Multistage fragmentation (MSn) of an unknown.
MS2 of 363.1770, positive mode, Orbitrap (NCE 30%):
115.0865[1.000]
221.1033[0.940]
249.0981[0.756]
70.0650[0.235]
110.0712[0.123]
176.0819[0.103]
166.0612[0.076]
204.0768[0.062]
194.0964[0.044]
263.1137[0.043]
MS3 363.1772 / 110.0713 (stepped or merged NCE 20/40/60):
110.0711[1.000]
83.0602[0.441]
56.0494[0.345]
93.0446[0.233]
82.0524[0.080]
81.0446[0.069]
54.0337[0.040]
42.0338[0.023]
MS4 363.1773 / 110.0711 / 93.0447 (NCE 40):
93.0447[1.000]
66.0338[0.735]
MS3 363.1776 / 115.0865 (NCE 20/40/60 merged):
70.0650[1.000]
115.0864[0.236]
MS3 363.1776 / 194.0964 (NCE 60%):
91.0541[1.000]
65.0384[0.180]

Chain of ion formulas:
C16H23N6O4+, minus C11H15N3O4 gives C5H8N3+, minus H3N gives C5H5N2+
C16H23N6O4+, minus C11H12N4O3 gives C5H11N2O+
What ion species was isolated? [M+H]+
What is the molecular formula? C16H22N6O4
Can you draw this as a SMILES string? NC(=O)C1CCCN1C(=O)C(Cc1cnc[nH]1)NC(=O)C1CCC(=O)N1
Putative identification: protirelin
Organism(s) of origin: Homo sapiens
